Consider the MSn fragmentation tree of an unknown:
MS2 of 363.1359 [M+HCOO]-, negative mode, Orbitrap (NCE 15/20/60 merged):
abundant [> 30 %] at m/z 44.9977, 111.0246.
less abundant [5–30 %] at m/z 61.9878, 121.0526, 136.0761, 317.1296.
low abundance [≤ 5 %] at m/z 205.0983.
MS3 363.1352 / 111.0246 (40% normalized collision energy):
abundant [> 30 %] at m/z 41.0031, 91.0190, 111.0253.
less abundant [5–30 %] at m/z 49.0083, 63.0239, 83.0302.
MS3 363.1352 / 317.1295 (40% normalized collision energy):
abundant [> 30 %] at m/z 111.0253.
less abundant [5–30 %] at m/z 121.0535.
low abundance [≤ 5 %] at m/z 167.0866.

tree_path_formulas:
C18H20FN2O5-, minus CH2O2 gives C17H18FN2O3-
1. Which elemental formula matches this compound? C17H19FN2O3
2. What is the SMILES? COc1ccc(C)cc1NC(=O)NCCOc1ccc(F)cc1
